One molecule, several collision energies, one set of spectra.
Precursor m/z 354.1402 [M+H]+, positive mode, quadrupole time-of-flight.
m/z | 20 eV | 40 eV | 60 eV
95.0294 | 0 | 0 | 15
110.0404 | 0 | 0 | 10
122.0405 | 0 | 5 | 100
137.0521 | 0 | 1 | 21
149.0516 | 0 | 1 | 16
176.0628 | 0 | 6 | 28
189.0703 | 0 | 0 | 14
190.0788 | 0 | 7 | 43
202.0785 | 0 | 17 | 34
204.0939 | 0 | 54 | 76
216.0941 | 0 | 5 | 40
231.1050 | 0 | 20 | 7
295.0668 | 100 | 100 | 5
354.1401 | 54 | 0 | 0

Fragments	295.0668 C12H12FN4O2S+; 231.1050 C12H12FN4+; 216.0941 C12H11FN3+; 204.0939 C11H11FN3+; 202.0785 C11H9FN3+; 190.0788 C10H9FN3+; 176.0628 C9H7FN3+; 95.0294 C6H4F+
Formula	C15H20FN5O2S
Smiles	CCN(C)S(=O)(=O)NC1CCc2nnc(-c3ccc(F)cc3)n2C1
Name	ethyl({[3-(4-fluorophenyl)-5H,6H,7H,8H-[1,2,4]triazolo[4,3-a]pyridin-6-yl]sulfamoyl})methylamine
